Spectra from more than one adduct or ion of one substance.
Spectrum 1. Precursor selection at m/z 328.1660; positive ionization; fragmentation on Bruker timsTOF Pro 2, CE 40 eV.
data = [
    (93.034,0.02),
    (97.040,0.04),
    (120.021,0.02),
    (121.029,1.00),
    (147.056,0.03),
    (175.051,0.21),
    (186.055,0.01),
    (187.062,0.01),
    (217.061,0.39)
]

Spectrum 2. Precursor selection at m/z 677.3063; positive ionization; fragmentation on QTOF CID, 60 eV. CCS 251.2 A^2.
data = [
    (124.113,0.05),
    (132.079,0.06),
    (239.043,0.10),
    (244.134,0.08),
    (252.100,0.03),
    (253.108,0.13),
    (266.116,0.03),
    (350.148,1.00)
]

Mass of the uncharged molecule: 327.1587 from 328.1660 as [M+H]+, 327.1585 from 677.3063 as [2M+Na]+.
{"formula": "C18H21N3O3", "fragments": "from the [2M+Na]+ precursor, 350.148 C18H21N3NaO3+; 252.100 C14H15NNaO2+; 244.134 C15H18NO2+; 239.043 C11H8N2NaO3+; 132.079 C7H11NNa+", "smiles": "Cc1nc(COc2ccccc2C(=O)N2CC3CCCC3C2)no1", "name": "5-methyl-3-[(2-{octahydrocyclopenta[c]pyrrole-2-carbonyl}phenoxy)methyl]-1,2,4-oxadiazole"}
